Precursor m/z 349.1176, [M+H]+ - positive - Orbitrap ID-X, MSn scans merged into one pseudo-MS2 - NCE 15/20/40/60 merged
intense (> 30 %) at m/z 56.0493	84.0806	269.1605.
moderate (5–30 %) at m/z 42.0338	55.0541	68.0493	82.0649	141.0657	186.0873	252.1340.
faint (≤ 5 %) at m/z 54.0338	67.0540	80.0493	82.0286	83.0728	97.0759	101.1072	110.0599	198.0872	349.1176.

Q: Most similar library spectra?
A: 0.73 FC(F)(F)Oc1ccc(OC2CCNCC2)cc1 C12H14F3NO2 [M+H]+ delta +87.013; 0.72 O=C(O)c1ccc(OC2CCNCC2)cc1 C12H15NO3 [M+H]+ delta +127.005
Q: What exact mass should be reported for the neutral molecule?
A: 348.1104
Q: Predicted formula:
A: C12H20N4O6S
Q: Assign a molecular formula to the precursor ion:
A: C12H21N4O6S+
Q: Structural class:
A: Carboxylic acids and derivatives
Q: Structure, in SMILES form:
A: O=C(NC1CCNCC1)C1CCC2CN1C(=O)N2OS(=O)(=O)O
Q: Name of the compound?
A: Relebactam
